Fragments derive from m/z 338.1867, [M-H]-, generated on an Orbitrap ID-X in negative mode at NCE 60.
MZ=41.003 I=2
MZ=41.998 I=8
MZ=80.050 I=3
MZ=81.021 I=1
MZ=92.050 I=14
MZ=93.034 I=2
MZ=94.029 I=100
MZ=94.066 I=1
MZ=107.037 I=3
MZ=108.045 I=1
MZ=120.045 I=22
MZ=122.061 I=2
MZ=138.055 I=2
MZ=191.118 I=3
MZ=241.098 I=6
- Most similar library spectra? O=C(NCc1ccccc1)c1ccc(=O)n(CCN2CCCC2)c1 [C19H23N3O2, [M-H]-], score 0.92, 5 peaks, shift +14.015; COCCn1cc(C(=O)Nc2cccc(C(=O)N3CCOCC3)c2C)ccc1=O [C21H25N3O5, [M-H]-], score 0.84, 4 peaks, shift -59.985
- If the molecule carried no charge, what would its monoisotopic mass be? 339.1947
- Predicted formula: C20H25N3O2
- For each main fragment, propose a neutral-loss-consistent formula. 241.098 C14H13N2O2-, 120.045 C7H6NO-, 94.029 C5H4NO-, 92.050 C6H6N-, 80.050 C5H6N-, 41.998 CNO-
- Write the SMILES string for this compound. C(CN1CCCC1)n1cc(C(=O)Nc2ccc(CC)cc2)ccc1=O
- Name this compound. N-(4-ETHYLPHENYL)-6-OXO-1-[2-(PYRROLIDIN-1-YL)ETHYL]-1,6-DIHYDROPYRIDINE-3-CARBOXAMIDE
